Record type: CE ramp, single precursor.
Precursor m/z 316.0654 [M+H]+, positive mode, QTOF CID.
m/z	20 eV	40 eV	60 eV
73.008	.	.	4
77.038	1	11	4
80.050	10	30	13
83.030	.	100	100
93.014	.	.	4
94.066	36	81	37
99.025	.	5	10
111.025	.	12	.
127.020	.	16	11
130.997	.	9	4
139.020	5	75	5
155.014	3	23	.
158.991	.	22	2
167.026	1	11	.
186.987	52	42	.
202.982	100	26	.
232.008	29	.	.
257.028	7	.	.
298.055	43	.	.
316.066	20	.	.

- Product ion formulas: 298.055 C13H13FNO4S+; 232.008 C8H7FNO4S+; 202.982 C7H4FO4S+; 186.987 C7H4FO3S+; 158.991 C6H4FO2S+; 139.020 C7H4FO2+; 111.025 C6H4FO+; 80.050 C5H6N+
- Predicted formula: C13H14FNO5S
- Which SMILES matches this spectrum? O=C(O)c1ccc(S(=O)(=O)N2CC(O)(C3CC3)C2)c(F)c1
